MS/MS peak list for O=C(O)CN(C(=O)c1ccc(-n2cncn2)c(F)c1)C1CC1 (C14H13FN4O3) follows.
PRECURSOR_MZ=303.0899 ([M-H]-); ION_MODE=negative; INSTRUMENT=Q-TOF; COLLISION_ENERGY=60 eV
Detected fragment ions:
Mz = np.array([65.015,88.019,94.030,114.035,115.030,134.028,135.036,141.045,142.041,154.054,156.033,160.033,161.053,162.048,163.031,167.036,168.057,173.039,189.048,214.042])
rel = np.array([2,3,2,4,100,4,4,3,20,4,3,4,7,11,7,2,5,5,4,2])
ann = ["","","C5H4NO-","","","","","","C8H4N3-","","C9H4N2O-","C8H3FN3-","","C8H5FN3-","","","","","",""]
Collision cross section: 171.7
